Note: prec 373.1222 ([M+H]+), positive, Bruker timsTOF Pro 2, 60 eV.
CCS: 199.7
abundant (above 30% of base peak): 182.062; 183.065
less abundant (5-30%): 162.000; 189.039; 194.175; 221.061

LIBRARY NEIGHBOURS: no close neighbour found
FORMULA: C19H20N2O4S
SMILES: CC(NCc1cccnc1Oc1cccc(S(C)(=O)=O)c1)c1ccoc1
